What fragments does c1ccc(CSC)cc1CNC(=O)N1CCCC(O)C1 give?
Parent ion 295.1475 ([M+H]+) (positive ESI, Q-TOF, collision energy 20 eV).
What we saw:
LOW (≤ 5 %):
82.066 [C5H8N+] 143.082 [C6H11N2O2+] 203.153 [C13H19N2+] 229.135 [C14H17N2O+]
MID (5–30 %):
105.070 [C8H9+] 128.071 [C6H10NO2+] 146.061 [C9H8NO+] 168.085 [C9H14NS+] 234.131 252.142
HIGH (> 30 %):
84.081 [C5H10N+] 100.076 [C5H10NO+] 102.092 [C5H12NO+] 151.058 [C9H11S+] 247.145 [C14H19N2O2+] 295.148 [C15H23N2O2S+]
Ion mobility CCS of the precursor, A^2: 163.4
